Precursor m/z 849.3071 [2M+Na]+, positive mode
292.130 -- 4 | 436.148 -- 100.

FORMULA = C21H23N3O6
PRECURSOR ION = C42H46N6NaO12+
FRAGMENTS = 436.148 C21H23N3NaO6+, 292.130 C14H18N3O4+
GROUPS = ester, benzene ring, pyrimidine
SMILES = CC1=C(C(=O)OC(C)C)C(c2ccc3c(c2)OCO3)c2c(n(C)c(=O)n(C)c2=O)N1
INSTRUMENT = Bruker timsTOF Pro 2
COLLISION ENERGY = 40 eV
CCS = 287.2
